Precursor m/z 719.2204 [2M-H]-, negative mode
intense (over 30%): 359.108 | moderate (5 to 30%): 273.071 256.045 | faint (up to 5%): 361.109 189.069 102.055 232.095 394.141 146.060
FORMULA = C18H20N2O4S
FRAGMENTS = 256.045 C14H10NO2S-
SMILES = CC(CNC(=O)C(Cc1ccccc1)NC(=O)c1cccs1)C(=O)O
NAME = 2-methyl-3-{3-phenyl-2-[(thiophen-2-yl)formamido]propanamido}propanoic acid
INSTRUMENT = Bruker timsTOF Pro 2
COLLISION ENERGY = 40 eV
CCS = 258.3
